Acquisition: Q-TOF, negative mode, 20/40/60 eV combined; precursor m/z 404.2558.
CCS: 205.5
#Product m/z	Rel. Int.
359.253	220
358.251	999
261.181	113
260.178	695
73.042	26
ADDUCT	[M+HCOO]-
FORMULA	C21H33N3O2
SMILES	CC(NC(=O)CNC(=O)CC(C)(C)C)C1CCN(Cc2ccccc2)C1
NAME	N-({[1-(1-benzylpyrrolidin-3-yl)ethyl]carbamoyl}methyl)-3,3-dimethylbutanamide
